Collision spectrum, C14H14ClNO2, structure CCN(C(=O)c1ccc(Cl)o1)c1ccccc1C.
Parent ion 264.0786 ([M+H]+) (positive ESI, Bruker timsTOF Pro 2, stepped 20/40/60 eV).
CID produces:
264.079, 100
128.975, 74
134.061, 15
127.991, 12
91.055, 10
72.985, 9
106.066, 6
162.092, 5
236.048, 4
154.066, 3
156.022, 3
100.980, 3
144.082, 2
182.061, 2
120.082, 2
218.038, 2
CCS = 154.8
